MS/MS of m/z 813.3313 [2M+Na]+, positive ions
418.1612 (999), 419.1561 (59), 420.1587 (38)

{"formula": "C19H21N7O3", "instrument": "Bruker timsTOF Pro 2", "collision_energy": "40 eV", "ccs": "272.0"}
